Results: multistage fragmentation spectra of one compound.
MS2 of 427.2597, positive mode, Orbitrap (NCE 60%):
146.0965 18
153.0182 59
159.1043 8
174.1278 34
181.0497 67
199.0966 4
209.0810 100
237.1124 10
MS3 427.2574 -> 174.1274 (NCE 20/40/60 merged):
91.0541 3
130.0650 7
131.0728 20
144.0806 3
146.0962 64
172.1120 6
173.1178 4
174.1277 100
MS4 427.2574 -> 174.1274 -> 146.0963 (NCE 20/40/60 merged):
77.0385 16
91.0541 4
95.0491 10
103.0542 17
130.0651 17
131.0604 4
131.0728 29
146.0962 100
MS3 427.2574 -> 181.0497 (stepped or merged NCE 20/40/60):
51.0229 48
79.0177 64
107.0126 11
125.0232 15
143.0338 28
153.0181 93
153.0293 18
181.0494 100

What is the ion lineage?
C25H35N2O4+ -(C13H19NO4)-> C12H16N+ -(C2H4)-> C10H12N+
ADDUCT	[M+H]+
FORMULA	C25H34N2O4
SMILES	CCOc1cc(C(=O)NCCc2ccc3c(c2)CCCN3C)cc(OCC)c1OCC
